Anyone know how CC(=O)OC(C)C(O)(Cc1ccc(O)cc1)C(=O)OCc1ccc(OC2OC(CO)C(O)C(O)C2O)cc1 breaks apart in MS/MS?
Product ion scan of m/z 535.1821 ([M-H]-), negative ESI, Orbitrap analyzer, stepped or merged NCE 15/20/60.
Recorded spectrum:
<mz_values>59.0135 106.0422 134.0372 163.0765 267.0860 429.1382</mz_values>
<intensity_values>44 3 15 50 100 3</intensity_values>
